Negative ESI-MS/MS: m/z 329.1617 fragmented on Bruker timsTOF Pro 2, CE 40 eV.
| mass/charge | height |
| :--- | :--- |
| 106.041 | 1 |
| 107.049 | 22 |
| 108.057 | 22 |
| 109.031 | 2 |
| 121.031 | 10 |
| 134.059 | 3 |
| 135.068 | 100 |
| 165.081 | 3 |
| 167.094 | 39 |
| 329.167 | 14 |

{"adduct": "[M-H]-", "candidate_formulas": "C17H22N4O3 (-0.6 ppm), C9H24ClFN8O2 (-1.5 ppm), C12H23ClN8O (+1.9 ppm), C14H23FN4O4 (-4.1 ppm), C13H28ClFN2O4 (-9.7 ppm); 39 CHNOPSFCl formulas within 10 ppm", "formula": "C17H22N4O3", "fragments": "167.094 C7H11N4O-, 135.068 C6H7N4-, 107.049 C7H7O-", "smiles": "COC1CN(Cc2cccc3c2OCCCO3)CC1c1c[nH]nn1"}
